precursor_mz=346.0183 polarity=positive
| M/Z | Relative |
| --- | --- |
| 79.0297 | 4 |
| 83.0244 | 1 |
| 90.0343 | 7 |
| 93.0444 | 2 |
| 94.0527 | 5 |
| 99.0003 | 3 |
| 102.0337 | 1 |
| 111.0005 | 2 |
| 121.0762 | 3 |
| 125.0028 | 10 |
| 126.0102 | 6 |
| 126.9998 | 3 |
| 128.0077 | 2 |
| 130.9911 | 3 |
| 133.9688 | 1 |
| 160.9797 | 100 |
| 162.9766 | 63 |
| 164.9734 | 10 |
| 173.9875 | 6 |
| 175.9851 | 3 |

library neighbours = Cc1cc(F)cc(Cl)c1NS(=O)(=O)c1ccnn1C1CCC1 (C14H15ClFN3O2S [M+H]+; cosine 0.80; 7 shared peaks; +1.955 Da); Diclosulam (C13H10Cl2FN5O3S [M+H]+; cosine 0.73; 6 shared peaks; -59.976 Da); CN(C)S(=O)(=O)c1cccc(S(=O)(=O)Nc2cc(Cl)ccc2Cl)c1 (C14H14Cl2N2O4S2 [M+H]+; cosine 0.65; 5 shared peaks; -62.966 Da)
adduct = [M+H]+
formula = C13H13Cl2N3O2S
smiles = O=S(=O)(Nc1c(Cl)cccc1Cl)c1ccnn1C1CCC1
instrument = Bruker timsTOF Pro 2
collision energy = 60 eV
ccs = 168.6
